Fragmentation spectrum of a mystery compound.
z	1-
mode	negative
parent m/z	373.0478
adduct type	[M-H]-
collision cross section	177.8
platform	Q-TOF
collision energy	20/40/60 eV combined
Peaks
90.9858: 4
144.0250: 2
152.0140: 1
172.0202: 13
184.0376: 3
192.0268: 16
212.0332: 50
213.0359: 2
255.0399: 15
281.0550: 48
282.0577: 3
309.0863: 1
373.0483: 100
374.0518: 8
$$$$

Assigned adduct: [M-H]-. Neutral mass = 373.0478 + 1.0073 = 374.0551 Da.
Mass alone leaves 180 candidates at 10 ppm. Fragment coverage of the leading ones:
C7H15ClF4N6O3S -0.1 ppm, 95%
C15H13F3N2O4S +0.7 ppm, 95%
C13H10N8O4S +1.3 ppm, 95%
C10H11FN8O5S -1.7 ppm, 95%
Coverage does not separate C15H13F3N2O4S from C13H10N8O4S; the formula is C15H13F3N2O4S (+0.7 ppm, RDBE 9).
Diagnostic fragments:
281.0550 C13H8F3N2O2-, loss of C2H4O2S
212.0332 C10H5F3NO-, loss of C5H7NO3S
192.0268 C10H4F2NO-, loss of C5H8FNO3S
172.0202 C10H3FNO-, loss of C5H9F2NO3S
90.9858 C2H3O2S-, loss of C13H9F3N2O2
This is 4-[2-oxo-8-(trifluoromethyl)-1,2-dihydroquinoline-3-carbonyl]-1lambda6-thiomorpholine-1,1-dione (C15H13F3N2O4S): N1(C(=O)c2cc3cccc(C(F)(F)F)c3[nH]c2=O)CCS(=O)(=O)CC1
